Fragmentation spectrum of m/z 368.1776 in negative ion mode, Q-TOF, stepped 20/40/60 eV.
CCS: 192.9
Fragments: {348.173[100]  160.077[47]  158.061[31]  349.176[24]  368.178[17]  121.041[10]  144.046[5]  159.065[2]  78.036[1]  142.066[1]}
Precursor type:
[M-H]-
Loss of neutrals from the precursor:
FH (hydrogen fluoride) to 348.173
Empirical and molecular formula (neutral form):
C21H24FN3O2
Annotation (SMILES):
CC(Cc1ccccc1F)C(=O)NC1CCN(C(=O)c2ccncc2)CC1
